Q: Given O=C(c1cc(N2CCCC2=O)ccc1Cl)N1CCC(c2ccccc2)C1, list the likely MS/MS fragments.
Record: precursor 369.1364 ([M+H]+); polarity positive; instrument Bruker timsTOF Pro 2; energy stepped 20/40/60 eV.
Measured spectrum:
91.054 12 C7H7+; 115.055 5 C9H7+; 116.061 5 C9H8+; 117.058 4 C8H7N+; 129.070 3 C10H9+; 130.066 7 C9H8N+; 131.073 6 C9H9N+; 131.086 7 C10H11+; 138.011 6 C7H5ClN+; 166.006 10 C8H5ClNO+; 194.038 37 C10H9ClNO+; 222.033 100 C11H9ClNO2+; 369.138 76 C21H22ClN2O2+
CCS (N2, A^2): 189.4
